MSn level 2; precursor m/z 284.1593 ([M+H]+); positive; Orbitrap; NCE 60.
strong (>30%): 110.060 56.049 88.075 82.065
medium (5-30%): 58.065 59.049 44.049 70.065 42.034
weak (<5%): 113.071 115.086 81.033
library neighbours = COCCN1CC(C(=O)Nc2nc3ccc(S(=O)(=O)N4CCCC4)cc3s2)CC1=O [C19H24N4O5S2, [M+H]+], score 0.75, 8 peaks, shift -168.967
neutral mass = 283.1532
formula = C13H21N3O4
precursor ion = C13H22N3O4+
smiles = COCCN1CC(C(=O)N2CCCNC(=O)C2)CC1=O
